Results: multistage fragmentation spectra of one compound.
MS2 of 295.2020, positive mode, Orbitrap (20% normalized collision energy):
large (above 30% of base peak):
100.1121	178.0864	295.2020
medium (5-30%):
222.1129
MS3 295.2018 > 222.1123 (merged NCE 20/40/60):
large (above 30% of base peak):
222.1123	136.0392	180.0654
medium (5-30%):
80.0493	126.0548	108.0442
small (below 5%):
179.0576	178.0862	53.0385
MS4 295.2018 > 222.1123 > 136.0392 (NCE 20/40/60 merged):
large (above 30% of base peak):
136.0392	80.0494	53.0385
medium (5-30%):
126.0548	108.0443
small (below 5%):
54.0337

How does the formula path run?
C16H27N2O3+ -(C4H11N)-> C12H16NO3+ -(C5H10O)-> C7H6NO2+
{"adduct": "[M+H]+", "formula": "C16H26N2O3", "class": "Benzenoids > Benzene and substituted derivatives > Benzoic acids and derivatives", "smiles": "CCCOc1ccc(C(=O)OCCN(CC)CC)cc1N", "name": "proparacaine"}
